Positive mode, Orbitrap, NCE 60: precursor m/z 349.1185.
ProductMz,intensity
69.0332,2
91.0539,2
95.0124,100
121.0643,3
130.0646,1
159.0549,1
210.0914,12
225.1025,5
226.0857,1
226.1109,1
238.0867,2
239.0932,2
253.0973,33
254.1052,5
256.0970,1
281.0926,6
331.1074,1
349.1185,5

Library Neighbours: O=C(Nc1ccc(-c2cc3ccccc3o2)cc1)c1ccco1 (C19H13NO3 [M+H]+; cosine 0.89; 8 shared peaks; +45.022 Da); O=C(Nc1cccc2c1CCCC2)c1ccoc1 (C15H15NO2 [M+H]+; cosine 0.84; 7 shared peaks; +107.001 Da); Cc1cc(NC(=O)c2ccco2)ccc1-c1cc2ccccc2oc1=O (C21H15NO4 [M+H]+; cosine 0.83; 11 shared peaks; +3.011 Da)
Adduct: [M+H]+
Formula: C20H16N2O4
Smiles: Cc1cc(C)c2oc(-c3cc(NC(=O)c4ccco4)ccc3O)nc2c1
